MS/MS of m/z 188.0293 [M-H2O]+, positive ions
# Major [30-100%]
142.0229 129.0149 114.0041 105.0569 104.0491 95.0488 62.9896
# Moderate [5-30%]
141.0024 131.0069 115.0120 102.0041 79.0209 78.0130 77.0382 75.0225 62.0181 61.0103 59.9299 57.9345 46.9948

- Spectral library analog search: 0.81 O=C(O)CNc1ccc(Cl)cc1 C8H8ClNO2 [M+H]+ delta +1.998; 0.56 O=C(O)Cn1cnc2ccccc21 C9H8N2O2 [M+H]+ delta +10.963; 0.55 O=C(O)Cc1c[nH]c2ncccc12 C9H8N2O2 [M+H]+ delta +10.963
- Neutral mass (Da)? 206.0402
- Formula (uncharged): C11H10O2S
- Formula, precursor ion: C11H8OS+
- Seeing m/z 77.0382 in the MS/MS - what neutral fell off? C5H3OS
- Annotated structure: Cc1ccc2scc(CC(=O)O)c2c1
- Which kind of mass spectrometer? Orbitrap ID-X
- CE: NCE 60%
